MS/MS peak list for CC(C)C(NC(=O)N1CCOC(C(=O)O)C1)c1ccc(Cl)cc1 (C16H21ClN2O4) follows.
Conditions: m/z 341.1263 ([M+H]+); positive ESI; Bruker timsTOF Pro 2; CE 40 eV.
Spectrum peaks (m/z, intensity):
86.061 200 C4H8NO+
125.016 999 C7H6Cl+
130.050 25 C5H8NO3+
132.066 62 C5H10NO3+
139.031 77
167.063 61 C10H12Cl+
